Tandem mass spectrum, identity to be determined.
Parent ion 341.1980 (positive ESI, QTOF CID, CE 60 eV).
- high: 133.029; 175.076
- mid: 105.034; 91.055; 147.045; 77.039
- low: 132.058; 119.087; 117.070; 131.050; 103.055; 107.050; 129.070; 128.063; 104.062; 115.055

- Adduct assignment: [M+H]+
- Elemental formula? C19H24N4O2
- Structure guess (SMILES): CC1(C)COc2c(C(=O)N3CCCC(Cn4cncn4)C3)cccc21
- Annotated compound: 1-(3,3-dimethyl-2,3-dihydro-1-benzofuran-7-carbonyl)-3-[(1H-1,2,4-triazol-1-yl)methyl]piperidine
